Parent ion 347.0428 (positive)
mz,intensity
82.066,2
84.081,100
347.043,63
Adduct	[M+H]+
Formula	C13H19BrN2O2S
Precursor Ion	C13H20BrN2O2S+
Name	5-bromo-N,2-dimethyl-N-(piperidin-4-yl)benzene-1-sulfonamide
Smiles	C1CC(N(C)S(=O)(=O)c2cc(Br)ccc2C)CCN1
Instrument	Bruker timsTOF Pro 2
Collision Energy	stepped 20/40/60 eV
Ccs	169.2
